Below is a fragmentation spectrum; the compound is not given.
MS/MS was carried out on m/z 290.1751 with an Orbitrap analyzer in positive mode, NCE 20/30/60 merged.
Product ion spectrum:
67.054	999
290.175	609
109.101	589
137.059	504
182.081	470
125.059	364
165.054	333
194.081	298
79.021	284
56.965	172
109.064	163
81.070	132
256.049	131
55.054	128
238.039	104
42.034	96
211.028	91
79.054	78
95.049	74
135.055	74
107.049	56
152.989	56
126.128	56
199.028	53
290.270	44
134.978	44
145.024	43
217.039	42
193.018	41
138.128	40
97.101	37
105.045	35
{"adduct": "[M+H-H2O]+", "formula": "C17H25NO4", "smiles": "COc1cccc(OCC(=O)NCC(O)C2CCCCC2)c1"}
